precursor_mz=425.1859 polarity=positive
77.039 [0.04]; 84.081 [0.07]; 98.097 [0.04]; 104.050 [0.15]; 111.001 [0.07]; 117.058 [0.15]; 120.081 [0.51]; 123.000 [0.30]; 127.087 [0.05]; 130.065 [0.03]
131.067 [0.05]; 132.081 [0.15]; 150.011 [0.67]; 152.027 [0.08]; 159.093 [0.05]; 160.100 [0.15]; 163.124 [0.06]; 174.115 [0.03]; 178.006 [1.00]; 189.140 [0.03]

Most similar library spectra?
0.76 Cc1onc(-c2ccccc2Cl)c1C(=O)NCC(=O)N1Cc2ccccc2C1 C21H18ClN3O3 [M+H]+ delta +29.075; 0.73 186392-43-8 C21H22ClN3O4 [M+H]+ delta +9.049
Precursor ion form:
[M+H]+
What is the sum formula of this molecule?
C22H25ClN6O
What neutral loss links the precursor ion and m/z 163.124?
C12H11ClN4O
Give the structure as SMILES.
CC(CNC(=O)c1cnnn1-c1ccccc1Cl)N1CCN(c2ccccc2)CC1
Instrument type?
Bruker timsTOF Pro 2
Which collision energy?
60 eV
Collision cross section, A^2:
197.3
